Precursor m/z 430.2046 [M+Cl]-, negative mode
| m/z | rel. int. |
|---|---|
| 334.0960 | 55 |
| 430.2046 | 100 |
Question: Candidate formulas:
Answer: C18H35ClFN3O3 (+0.3 ppm), C19H33N5O2S (-0.8 ppm), C20H39Cl2NO2 (-1.5 ppm), C16H34FN5O3S (-3.6 ppm), C16H31F6N3O (-4.9 ppm); 18 CHNOPSFCl formulas within 5 ppm
Question: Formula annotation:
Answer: C19H33N5O2S
Question: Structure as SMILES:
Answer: CC(C)(C)c1nnc(CNC(=O)NCC2(N3CCOCC3)CCCCC2)s1
Question: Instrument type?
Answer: Orbitrap ID-X
Question: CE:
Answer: merged NCE 15/20/60
